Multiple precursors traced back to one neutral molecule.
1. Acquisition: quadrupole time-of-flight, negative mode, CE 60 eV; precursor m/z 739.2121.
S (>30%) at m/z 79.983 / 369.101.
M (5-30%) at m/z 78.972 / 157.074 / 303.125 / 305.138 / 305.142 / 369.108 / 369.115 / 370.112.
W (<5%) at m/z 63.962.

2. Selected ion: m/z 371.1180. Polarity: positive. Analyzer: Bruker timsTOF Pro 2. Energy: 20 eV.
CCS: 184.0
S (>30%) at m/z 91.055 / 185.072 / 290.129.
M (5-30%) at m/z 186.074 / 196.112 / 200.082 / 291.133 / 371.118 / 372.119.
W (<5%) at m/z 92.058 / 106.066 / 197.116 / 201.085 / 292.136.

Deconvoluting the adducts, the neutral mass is 370.1097 from 739.2121 as [2M-H]-, 370.1107 from 371.1180 as [M+H]+.
FORMULA	C18H18N4O3S
FRAGMENTS	from the [M+H]+ precursor, 290.129 C18H16N3O+; 200.082 C11H10N3O+; 185.072 C11H9N2O+; 106.066 C7H8N+; 91.055 C7H7+
SMILES	NS(=O)(=O)Cc1ccc(NC(=O)c2cnn(Cc3ccccc3)c2)cc1
NAME	1-benzyl-N-[4-(sulfamoylmethyl)phenyl]-1H-pyrazole-4-carboxamide
